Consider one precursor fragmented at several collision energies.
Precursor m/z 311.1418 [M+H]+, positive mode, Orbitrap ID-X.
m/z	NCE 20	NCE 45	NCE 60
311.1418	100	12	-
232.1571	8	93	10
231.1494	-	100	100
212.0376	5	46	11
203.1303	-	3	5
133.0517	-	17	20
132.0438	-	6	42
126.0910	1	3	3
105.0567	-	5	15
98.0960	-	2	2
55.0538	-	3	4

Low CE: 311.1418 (C15H23N2O3S+) most intense. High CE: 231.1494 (C14H19N2O+) most intense.
formula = C15H22N2O3S
smiles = O=S(C)(=O)N(C)c1ccc(C(=O)N2CCCCCC2)cc1
